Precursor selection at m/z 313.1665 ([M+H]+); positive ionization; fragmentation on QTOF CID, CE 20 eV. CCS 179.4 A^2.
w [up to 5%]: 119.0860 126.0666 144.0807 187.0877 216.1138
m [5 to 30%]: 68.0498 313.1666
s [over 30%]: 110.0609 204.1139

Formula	C17H20N4O2
Precursor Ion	C17H21N4O2+
Name	N-[(3,5-dimethyl-1,2-oxazol-4-yl)methyl]-5-(1-phenylpropyl)-1,3,4-oxadiazol-2-amine
Smiles	CCC(c1ccccc1)c1nnc(NCc2c(C)noc2C)o1
